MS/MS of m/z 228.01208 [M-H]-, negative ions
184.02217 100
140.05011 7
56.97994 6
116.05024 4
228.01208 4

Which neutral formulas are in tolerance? C12H7NO2S (-1.7 ppm), C9H5F2NO4 (+3.0 ppm), C7H7F4NOS (+4.0 ppm); 8 CHNOPSFCl formulas within 5 ppm. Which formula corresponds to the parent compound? C12H7NO2S. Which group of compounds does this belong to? Organoheterocyclic compounds > Quinolines and derivatives. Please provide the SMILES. O=C(O)c1cc2cc3ccccc3nc2s1. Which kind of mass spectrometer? Orbitrap ID-X. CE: merged NCE 15/20/60.
